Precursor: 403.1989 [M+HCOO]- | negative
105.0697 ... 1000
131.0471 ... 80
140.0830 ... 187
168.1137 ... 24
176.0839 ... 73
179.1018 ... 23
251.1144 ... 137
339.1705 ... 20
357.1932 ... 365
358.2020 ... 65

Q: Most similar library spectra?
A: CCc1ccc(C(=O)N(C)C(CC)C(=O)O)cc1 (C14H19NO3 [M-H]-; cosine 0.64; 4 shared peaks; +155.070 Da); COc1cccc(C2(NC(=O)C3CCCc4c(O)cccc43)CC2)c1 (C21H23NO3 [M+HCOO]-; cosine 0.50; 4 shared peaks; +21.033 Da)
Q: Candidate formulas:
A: C18H34Cl2F2 (+0.4 ppm), C19H26N4O3 (+0.6 ppm), C17H31N2O4P (-4.0 ppm), C14H32F2N4S2 (-8.2 ppm), C17H33F3S2 (+8.7 ppm); 44 CHNOPSFCl formulas within 10 ppm
Q: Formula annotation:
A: C19H26N4O3
Q: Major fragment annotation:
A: 358.2020 C19H26N4O3-; 357.1932 C19H25N4O3-; 251.1144 C11H15N4O3-; 176.0839 C9H10N3O-; 140.0830 C6H10N3O-; 105.0697 C8H9-
Q: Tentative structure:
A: c1(C)cccc(CC(=O)NCC2CC(c3nn(C)c(=O)n3C)CC2O)c1
Q: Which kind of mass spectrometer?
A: Bruker timsTOF Pro 2
Q: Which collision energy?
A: 40 eV
Q: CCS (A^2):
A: 197.3
